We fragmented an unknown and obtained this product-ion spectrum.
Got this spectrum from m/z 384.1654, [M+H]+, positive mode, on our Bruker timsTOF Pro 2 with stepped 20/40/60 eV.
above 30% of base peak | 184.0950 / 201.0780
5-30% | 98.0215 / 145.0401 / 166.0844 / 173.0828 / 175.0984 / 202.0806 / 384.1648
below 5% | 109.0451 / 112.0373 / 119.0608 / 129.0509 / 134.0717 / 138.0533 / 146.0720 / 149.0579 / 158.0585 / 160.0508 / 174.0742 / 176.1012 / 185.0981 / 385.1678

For [M+H]+ the neutral molecule weighs 384.1654 - 1.0073 = 383.1581.
Of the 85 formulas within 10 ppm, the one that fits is C17H20F3N5O2 (+3.2 ppm, RDBE 9).
Which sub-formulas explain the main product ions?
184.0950 C7H13F3NO+, loss of C10H8N4O
175.0984 C9H11N4+, loss of C8H10F3NO2
166.0844 C7H11F3N+, loss of C10H10N4O2
98.0215 C2H3F3N+, loss of C15H18N4O2
Annotation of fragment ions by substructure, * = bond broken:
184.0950 *NC(CC1CCCO1)C(F)(F)F
175.0984 *Nc1ccc(-c2ncn(C)n2)cc1
98.0215 *NC(*)C(F)(F)F
Candidate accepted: Cn1cnc(-c2ccc(NC(=O)NC(CC3CCCO3)C(F)(F)F)cc2)n1, C17H20F3N5O2.
